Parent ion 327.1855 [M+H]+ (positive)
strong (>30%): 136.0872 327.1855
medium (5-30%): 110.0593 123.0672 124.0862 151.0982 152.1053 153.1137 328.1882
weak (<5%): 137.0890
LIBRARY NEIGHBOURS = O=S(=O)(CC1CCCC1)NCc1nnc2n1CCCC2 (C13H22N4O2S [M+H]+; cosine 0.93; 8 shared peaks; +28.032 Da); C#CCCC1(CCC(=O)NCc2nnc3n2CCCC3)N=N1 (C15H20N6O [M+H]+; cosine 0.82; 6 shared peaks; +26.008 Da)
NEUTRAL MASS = 326.1776
FORMULA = C15H26N4O2S
PRECURSOR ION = C15H27N4O2S+
FRAGMENTS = 151.0982 C7H11N4+, 136.0872 C7H10N3+, 124.0862 C6H10N3+
SMILES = O=S(=O)(CCC1CCCCC1)NCc1nnc2n1CCCC2
INSTRUMENT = Bruker timsTOF Pro 2
COLLISION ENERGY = 20/40/60 eV combined
CCS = 186.0
